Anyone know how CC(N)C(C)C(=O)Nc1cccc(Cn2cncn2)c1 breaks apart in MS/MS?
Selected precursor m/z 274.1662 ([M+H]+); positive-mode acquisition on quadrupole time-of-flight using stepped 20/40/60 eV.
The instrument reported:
strong (>30%): 106.066 [C7H8N+] 162.092 [C10H12NO+] 175.098 [C9H11N4+] 231.125 [C12H15N4O+]
medium (5-30%): 70.041 [C2H4N3+] 77.039 [C6H5+] 79.055 [C6H7+] 108.081 [C7H10N+]
weak (<5%): 91.055 [C7H7+] 93.058 [C6H7N+] 205.134 [C12H17N2O+] 274.167 [C14H20N5O+]
